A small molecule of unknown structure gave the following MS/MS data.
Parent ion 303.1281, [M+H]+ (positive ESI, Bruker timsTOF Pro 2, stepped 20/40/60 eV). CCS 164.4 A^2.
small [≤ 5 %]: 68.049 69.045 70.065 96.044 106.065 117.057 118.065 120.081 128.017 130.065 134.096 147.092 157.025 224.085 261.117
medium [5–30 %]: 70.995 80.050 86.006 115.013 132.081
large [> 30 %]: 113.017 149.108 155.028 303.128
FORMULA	C15H18N4OS
SMILES	CC(=O)Nc1nc(CN2CCCC2c2cccnc2)cs1
NAME	N-(4-{[2-(pyridin-3-yl)pyrrolidin-1-yl]methyl}-1,3-thiazol-2-yl)acetamide
